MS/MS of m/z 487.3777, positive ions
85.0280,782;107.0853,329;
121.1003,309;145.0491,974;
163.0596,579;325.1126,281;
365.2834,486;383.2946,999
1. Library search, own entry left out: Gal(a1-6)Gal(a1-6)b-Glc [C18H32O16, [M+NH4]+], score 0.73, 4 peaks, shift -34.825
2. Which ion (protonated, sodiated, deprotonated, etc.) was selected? [M+H-H2O]+
3. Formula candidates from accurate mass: C29H54F2O2S (-0.5 ppm), C31H52O5 (-1.0 ppm), C24H49F5N4O (-3.3 ppm), C32H48N4O (-3.6 ppm), C25H50F2N6S (+4.8 ppm); 20 CHNOPSFCl formulas within 5 ppm
4. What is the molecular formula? C31H52O5
5. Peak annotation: 383.2946 C26H39O2+; 365.2834 C26H37O+; 121.1003 C9H13+; 107.0853 C8H11+; 85.0280 C4H5O2+
6. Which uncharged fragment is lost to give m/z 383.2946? C5H12O2
7. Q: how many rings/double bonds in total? 6
8. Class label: Lipids and lipid-like molecules > Prenol lipids
9. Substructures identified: ketone; alcohol; methoxy; steroid-type tetracycle
10. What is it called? 25-MethoxyalisolA
11. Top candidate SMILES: COC(C)(C)C(O)C(O)CC(C)C1=C2CC(O)C3C4(C)CCC(=O)C(C)(C)C4CCC3(C)C2(C)CC1
12. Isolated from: Alisma plantago-aquatica
13. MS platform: Orbitrap ID-X
14. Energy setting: merged NCE 15/20/60
